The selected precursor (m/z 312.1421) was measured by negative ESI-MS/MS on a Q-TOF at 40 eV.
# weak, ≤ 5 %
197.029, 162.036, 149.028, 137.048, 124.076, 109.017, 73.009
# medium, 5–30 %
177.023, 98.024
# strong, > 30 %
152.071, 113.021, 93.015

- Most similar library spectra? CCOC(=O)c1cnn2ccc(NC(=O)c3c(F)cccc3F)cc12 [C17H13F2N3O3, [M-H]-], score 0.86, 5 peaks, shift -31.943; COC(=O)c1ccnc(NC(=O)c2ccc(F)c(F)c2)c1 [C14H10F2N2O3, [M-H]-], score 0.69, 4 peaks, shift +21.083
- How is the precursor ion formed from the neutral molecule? [M-H]-
- Monoisotopic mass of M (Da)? 313.1489
- Which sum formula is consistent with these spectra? C16H21F2NO3
- What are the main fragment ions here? 177.023 C9H4FNO2-, 152.071 C8H10NO2-, 113.021 C6H3F2-, 98.024 C4H4NO2-, 93.015 C6H2F-
- Resolved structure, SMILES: C1(C)(C)C(OCC)CC1(CO)NC(=O)c1cc(F)ccc1F
